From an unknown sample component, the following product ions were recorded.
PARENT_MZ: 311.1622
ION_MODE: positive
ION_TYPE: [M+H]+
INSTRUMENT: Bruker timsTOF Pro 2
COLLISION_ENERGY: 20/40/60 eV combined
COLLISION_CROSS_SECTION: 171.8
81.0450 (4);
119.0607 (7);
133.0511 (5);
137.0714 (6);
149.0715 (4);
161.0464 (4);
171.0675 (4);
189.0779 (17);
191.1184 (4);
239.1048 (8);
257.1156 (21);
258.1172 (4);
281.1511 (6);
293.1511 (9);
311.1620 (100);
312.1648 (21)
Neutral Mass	310.1542
Fragments	293.1511 C16H17N6+, 257.1156 C12H13N6O+, 239.1048 C12H11N6+, 189.0779 C9H9N4O+, 119.0607 C7H7N2+
Neutral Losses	H2O (water) to 293.1511
Formula	C16H18N6O
Rdbe	11
Smiles	N#Cc1cncc(NC2CCOC2c2cnn(CC3CC3)c2)n1
